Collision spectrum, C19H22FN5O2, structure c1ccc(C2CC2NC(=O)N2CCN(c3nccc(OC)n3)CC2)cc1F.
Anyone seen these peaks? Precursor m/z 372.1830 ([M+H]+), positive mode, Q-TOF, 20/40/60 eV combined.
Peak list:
78.034 ... 2 = C5H4N+
83.061 ... 7 = C4H7N2+
95.061 ... 5 = C5H7N2+
96.045 ... 4 = C5H6NO+
109.040 ... 20 = C5H5N2O+
115.054 ... 2 = C9H7+
124.087 ... 3 = C6H10N3+
126.067 ... 4 = C5H8N3O+
135.060 ... 3 = C9H8F+
136.051 ... 2 = C6H6N3O+
137.059 ... 2
150.066 ... 4 = C7H8N3O+
151.064 ... 3
152.082 ... 77 = C7H10N3O+
163.074 ... 3
178.098 ... 22 = C9H12N3O+
179.093 ... 26 = C8H11N4O+
195.124 ... 100 = C9H15N4O+
221.104 ... 76 = C10H13N4O2+
372.184 ... 31 = C19H23FN5O2+
CCS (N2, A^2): 180.4
